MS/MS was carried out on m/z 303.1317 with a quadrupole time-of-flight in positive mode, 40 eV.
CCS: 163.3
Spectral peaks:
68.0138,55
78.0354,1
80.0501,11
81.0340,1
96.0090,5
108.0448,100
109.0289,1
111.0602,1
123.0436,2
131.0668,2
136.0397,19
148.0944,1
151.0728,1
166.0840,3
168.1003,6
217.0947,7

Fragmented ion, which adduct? [M+H]+
Calculate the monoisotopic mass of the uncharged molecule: 302.1242
What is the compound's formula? C14H17F3N2O2
Proposed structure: O=C(c1conc1C1CC1)N1CCCC(CC(F)(F)F)C1
